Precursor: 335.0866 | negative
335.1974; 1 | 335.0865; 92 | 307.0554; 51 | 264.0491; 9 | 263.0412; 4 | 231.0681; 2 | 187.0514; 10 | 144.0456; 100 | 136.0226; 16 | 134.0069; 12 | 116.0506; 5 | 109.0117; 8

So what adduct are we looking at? [M-H]-. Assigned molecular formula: C19H16N2O2S. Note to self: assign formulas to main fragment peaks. 307.0554 C17H11N2O2S-, 187.0514 C10H7N2O2-, 144.0456 C9H6NO-, 136.0226 C7H6NS-, 134.0069 C7H4NS-, 116.0506 C8H6N-, 109.0117 C6H5S-. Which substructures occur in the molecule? amide, thioether, benzene ring, pyridine. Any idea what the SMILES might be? O=C(NC1CCSc2ccccc21)c1cc2ccccc2c(=O)[nH]1. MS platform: Bruker timsTOF Pro 2. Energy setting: stepped 20/40/60 eV. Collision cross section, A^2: 184.1.
